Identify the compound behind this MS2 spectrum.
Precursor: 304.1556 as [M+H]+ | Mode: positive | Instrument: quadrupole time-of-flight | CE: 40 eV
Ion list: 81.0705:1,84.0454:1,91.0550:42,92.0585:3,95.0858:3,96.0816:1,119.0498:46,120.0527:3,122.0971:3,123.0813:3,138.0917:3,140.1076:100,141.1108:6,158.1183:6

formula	C17H21NO4
smiles	C(=O)(C1COc2ccccc21)N1CCCCC1CCC(=O)O
name	3-[1-(2,3-dihydro-1-benzofuran-3-carbonyl)piperidin-2-yl]propanoic acid
